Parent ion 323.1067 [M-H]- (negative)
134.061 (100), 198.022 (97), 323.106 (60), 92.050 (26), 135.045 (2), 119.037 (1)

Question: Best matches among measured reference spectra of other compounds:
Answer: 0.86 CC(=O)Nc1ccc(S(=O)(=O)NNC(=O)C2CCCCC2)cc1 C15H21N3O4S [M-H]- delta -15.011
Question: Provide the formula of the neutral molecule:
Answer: C15H20N2O4S
Question: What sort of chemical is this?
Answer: Organic oxygen compounds > Organooxygen compounds > Carbonyl compounds
Question: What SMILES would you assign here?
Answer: CC(=O)c1ccc(S(=O)(=O)NC(=O)NC2CCCCC2)cc1
Question: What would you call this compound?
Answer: acetohexamide
Question: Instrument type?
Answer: Orbitrap ID-X
Question: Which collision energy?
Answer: stepped or merged NCE 20/30/60
